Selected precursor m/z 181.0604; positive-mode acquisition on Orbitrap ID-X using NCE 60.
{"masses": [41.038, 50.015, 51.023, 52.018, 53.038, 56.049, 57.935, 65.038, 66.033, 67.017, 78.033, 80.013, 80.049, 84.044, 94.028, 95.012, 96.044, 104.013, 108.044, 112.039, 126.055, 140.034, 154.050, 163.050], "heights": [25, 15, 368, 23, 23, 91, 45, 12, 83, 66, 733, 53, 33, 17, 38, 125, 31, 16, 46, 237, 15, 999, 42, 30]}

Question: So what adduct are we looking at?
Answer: [M+H]+
Question: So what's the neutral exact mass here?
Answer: 180.0535
Question: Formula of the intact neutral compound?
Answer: C8H8N2O3
Question: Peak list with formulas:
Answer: 108.044 C6H6NO+; 94.028 C5H4NO+; 78.033 C5H4N+
Question: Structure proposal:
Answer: CNC(=O)c1ccc(C(=O)O)cn1
